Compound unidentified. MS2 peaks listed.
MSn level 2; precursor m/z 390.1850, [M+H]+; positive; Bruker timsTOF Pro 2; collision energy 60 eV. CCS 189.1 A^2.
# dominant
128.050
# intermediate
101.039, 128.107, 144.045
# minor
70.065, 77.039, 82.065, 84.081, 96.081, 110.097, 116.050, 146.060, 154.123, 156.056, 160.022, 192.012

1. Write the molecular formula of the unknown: C20H27N3O3S
2. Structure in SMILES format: CC1CN(CC2CCCN2S(=O)(=O)c2cccc3cnccc23)CC(C)O1
